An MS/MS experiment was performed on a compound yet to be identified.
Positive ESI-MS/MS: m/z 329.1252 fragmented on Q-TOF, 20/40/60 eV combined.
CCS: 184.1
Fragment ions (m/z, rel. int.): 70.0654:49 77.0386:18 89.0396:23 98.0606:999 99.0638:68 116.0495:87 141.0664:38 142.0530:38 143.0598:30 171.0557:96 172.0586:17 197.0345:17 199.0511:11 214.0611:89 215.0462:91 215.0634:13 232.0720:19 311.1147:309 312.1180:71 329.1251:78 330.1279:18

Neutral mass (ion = [M+H]+): 329.1252 - 1.0073 = 328.1179 Da.
58 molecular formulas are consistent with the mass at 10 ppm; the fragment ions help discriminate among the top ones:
C16H16N4O4 +2.3 ppm, 84%
C14H18F2N4OS +3.0 ppm, 81%
C12H20F3N2O3P +4.8 ppm, 75%
C11H17ClN8O2 +4.9 ppm, 84%
C10H17N8O3P +5.5 ppm, 76%
Fragment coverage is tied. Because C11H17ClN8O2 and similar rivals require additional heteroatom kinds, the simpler C16H16N4O4 is chosen (+2.3 ppm; RDBE 11).
Consistent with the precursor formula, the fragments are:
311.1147 C16H15N4O3+, loss of water (H2O)
215.0462 C11H7N2O3+, loss of C5H10N2O
214.0611 C11H8N3O2+, loss of C5H9NO2
171.0557 C10H7N2O+, loss of C6H10N2O3
141.0664 C6H9N2O2+, loss of C10H8N2O2
98.0606 C5H8NO+, loss of C11H9N3O3
70.0654 C4H8N+, loss of C12H9N3O4; pyrrolinium (proline/pyrrolidine immonium)
Parts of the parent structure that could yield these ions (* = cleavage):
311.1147 *C(=O)c1cc(C(=O)NC2CC(=O)N(C)C2)n(-c2ccccc2)n1
215.0462 *C(=O)c1cc(C(=O)O)nn1-c1ccccc1
214.0611 *NC(=O)c1cc(C(*)=O)nn1-c1ccccc1
141.0664 *C(=O)NC1CC(=O)N(C)C1
Spectrum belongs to 5-[(1-methyl-5-oxopyrrolidin-3-yl)carbamoyl]-1-phenyl-1H-pyrazole-3-carboxylic acid (C16H16N4O4); structure given as CN1CC(NC(=O)c2cc(C(=O)O)nn2-c2ccccc2)CC1=O.
